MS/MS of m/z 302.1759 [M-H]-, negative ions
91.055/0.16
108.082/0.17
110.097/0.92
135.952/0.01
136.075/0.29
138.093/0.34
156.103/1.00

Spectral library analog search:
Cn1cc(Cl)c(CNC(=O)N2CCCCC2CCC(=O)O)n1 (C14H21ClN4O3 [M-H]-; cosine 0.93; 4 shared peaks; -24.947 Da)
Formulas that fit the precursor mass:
C8H23F2N7O3 (+0.4 ppm), C18H25NO3 (-0.9 ppm), C11H22FN7O2 (+4.2 ppm), C16H22FN5 (-9.1 ppm), C14H29N3S2 (+9.5 ppm); 13 CHNOPSFCl formulas within 10 ppm
Which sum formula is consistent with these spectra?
C18H25NO3
Top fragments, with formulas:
156.103 C8H14NO2-; 138.093 C8H12NO-; 136.075 C8H10NO-; 110.097 C7H12N-; 108.082 C7H10N-
Annotated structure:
O=C(O)CCC1CCCCN1C(=O)CCCc1ccccc1
Instrument:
Bruker timsTOF Pro 2
CE:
60 eV
CCS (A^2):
189.4
